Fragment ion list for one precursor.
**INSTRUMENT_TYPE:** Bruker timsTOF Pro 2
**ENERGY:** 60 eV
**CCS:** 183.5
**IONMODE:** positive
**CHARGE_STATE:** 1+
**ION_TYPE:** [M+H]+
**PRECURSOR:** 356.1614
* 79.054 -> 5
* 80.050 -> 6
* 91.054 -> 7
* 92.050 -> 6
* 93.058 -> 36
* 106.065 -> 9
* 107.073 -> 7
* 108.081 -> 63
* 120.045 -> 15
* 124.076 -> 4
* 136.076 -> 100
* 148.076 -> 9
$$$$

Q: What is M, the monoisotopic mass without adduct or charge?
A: 355.1532
Q: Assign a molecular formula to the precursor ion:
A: C19H22N3O4+
Q: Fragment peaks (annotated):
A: 136.076 C8H10NO+; 120.045 C7H6NO+; 108.081 C7H10N+; 106.065 C7H8N+; 93.058 C6H7N+
Q: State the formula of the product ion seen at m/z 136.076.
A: C8H10NO+
Q: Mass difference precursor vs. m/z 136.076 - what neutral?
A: C11H12N2O3
Q: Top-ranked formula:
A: C19H21N3O4
Q: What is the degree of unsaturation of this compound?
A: 11
Q: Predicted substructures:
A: amide; lactam; benzene ring; pyridine
Q: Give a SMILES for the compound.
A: Cc1cc(C)c(CNC(=O)CN2C(=O)C(C)Oc3ccccc32)c(=O)[nH]1
